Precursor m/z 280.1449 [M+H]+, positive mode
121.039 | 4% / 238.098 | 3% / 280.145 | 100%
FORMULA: C17H17N3O
FRAGMENTS: 121.039 C6H5N2O+
SMILES: CCCc1c(-c2ccccc2)[nH]n(-c2ccccn2)c1=O
INSTRUMENT: Orbitrap ID-X
COLLISION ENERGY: 20% (normalized)
